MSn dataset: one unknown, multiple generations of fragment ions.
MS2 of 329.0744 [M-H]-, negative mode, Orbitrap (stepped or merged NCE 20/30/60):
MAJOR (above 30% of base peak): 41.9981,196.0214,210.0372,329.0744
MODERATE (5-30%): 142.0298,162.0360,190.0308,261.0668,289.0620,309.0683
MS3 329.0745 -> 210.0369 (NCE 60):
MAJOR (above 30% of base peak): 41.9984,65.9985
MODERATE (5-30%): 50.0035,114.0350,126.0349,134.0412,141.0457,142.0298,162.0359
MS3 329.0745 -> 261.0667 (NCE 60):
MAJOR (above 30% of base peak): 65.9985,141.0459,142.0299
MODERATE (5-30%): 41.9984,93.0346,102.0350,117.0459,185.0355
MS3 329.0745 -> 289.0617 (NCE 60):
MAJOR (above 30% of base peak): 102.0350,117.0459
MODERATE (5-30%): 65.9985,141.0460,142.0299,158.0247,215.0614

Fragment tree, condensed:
C17H11F2N2O3- -(C7H5NO)-> C10H6F2NO2-
C17H11F2N2O3- -(CH2F2O)-> C16H9N2O2-
C17H11F2N2O3- -(F2H2)-> C17H9N2O3-
Q: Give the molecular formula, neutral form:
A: C17H12F2N2O3
Q: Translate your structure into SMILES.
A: O=C(CN1C(=O)c2ccccc2C(F)(F)C1=O)Nc1ccccc1
